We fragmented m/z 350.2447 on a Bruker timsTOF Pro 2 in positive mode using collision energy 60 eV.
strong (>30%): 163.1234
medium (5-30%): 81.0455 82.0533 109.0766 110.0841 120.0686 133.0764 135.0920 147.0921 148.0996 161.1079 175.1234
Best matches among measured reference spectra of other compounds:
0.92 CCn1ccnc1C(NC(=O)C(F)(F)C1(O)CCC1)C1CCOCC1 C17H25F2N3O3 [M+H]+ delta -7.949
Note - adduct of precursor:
[M+H]+
What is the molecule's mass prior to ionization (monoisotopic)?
349.2365
Identify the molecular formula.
C19H31N3O3
Exercise: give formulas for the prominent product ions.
163.1234 C10H15N2+; 161.1079 C10H13N2+; 147.0921 C9H11N2+; 135.0920 C8H11N2+; 109.0766 C6H9N2+
Functional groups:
amide, alcohol, imidazole
Proposed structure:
C1CCCC(O)(CC(=O)NC(c2nccn2CC)C2CCOCC2)C1
